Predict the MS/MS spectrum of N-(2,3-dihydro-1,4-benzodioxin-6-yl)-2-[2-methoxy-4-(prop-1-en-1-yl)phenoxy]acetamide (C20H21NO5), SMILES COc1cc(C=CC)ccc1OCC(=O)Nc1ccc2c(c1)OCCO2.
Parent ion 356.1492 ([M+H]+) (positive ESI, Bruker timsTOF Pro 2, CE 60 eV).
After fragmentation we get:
above 30% of base peak | 91.0542 95.0365 104.0621 131.0497 149.0603
5-30% | 77.0385 103.0542 107.0495 121.0651 123.0442 132.0555 151.0633 162.0681 164.0710 192.0656
Ion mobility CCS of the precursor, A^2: 191.4
